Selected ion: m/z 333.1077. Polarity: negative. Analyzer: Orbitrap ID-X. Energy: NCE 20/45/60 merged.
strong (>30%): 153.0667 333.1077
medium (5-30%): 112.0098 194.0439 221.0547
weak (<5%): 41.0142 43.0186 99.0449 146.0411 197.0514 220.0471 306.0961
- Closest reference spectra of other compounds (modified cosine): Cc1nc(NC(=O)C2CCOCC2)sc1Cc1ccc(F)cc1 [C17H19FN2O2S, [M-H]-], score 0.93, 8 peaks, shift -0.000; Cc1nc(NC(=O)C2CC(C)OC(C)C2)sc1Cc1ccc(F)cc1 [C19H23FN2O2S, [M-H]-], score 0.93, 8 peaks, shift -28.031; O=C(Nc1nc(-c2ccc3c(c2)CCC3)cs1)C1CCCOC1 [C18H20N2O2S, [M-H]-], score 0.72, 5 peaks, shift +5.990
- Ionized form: [M-H]-
- Which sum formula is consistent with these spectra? C17H19FN2O2S
- m/z 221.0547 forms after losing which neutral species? C6H8O2
- Proposed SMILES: Cc1nc(NC(=O)C2CCCOC2)sc1Cc1ccc(F)cc1
